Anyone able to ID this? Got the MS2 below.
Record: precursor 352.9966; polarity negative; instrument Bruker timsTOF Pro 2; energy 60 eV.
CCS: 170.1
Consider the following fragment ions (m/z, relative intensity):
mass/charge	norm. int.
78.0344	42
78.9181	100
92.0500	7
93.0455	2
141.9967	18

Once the [M-H]- adduct is accounted for, M = 352.9966 + 1.0073 = 354.0039 Da.
The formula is C14H15BrN2O2S (+0.3 ppm, RDBE 8).
Fragment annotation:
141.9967 C5H4NO2S-, loss of C9H10BrN
78.9181 Br-, loss of C14H14N2O2S; bromide
78.0344 C5H4N-, loss of C9H10BrNO2S
Explained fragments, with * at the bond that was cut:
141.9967 *S(=O)(=O)c1cccnc1
78.0344 *c1cccnc1
This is N-[2-(4-bromophenyl)propan-2-yl]pyridine-3-sulfonamide (C14H15BrN2O2S): CC(C)(NS(=O)(=O)c1cccnc1)c1ccc(Br)cc1
